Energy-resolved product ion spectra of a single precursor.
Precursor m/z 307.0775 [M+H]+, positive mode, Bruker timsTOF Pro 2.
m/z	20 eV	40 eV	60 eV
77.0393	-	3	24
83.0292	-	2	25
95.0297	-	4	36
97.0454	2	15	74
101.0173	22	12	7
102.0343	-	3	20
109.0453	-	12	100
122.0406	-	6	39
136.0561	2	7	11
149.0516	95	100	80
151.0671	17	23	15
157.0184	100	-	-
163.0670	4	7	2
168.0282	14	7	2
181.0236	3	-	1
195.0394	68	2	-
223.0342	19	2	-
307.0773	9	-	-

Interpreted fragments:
223.0342 C10H8FN2OS+; 195.0394 C9H8FN2S+; 151.0671 C8H8FN2+; 149.0516 C8H6FN2+; 109.0453 C7H6F+; 97.0454 C6H6F+; 95.0297 C6H4F+
Which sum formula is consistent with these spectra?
C12H11FN6OS
Compound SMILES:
Cc1ccc(-c2noc(CSc3nnnn3C)n2)cc1F
